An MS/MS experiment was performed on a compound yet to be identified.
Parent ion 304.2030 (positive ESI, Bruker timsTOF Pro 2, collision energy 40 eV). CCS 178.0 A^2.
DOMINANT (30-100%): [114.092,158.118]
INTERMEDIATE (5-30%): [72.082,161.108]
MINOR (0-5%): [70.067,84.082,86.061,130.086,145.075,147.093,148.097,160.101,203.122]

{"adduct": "[M+H]+", "neutral_mass": "303.1947", "precursor_ion": "C17H26N3O2+", "fragments": "161.108 C10H13N2+; 158.118 C8H16NO2+; 114.092 C6H12NO+; 86.061 C4H8NO+; 72.082 C4H10N+; 70.067 C4H8N+", "formula": "C17H25N3O2", "rdbe": "7", "groups": "alcohol, tertiary amine, benzene ring, imidazole", "smiles": "Cc1cc2ncn(CC(O)CN3CCCOCC3)c2cc1C"}
